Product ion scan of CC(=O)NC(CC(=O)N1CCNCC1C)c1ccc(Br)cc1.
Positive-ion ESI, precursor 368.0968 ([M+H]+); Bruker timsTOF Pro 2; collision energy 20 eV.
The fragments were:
strong (>30%): 101.1081 [C5H13N2+] 127.0875 [C6H11N2O+] 208.9610 [C9H6BrO+] 225.9869 [C9H9BrNO+] 267.9973 [C11H11BrNO2+] 368.0973 [C16H23BrN3O2+]
medium (5-30%): 183.9770 [C7H7BrN+] 309.0600 [C14H18BrN2O+]
